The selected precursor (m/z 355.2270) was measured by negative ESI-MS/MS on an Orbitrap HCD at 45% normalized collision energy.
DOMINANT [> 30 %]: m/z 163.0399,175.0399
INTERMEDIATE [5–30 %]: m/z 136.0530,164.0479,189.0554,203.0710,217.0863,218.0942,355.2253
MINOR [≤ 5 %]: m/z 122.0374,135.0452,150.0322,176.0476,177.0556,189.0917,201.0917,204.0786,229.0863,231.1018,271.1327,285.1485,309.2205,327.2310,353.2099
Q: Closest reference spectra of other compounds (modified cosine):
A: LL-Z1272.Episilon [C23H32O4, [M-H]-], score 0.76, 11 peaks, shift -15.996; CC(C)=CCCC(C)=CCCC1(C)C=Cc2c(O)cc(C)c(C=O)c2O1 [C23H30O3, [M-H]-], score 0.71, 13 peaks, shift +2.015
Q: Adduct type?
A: [M-H]-
Q: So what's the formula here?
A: C23H32O3
Q: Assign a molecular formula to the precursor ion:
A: C23H31O3-
Q: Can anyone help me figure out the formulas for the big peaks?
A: 218.0942 C13H14O3-; 217.0863 C13H13O3-; 203.0710 C12H11O3-; 189.0554 C11H9O3-; 164.0479 C9H8O3-; 163.0399 C9H7O3-; 136.0530 C8H8O2-; 135.0452 C8H7O2-
Q: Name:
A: Ilicicolin B
Q: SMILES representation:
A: CC(C)=CCCC(C)=CCCC(C)=CCc1c(O)cc(C)c(C=O)c1O
Q: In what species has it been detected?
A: Neonectria coccinea, Nectria selenosporii, Albatrellus ovinus
